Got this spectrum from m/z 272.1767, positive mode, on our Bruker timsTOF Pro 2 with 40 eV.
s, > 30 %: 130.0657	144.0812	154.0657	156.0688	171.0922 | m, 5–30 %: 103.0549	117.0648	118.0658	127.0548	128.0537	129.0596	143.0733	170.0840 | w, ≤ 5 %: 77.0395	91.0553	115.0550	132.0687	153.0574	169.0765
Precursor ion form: [M+H]+. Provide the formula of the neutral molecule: C16H21N3O. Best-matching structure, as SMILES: Cc1ccn(-c2ccccc2CNC2CCOC2C)n1.
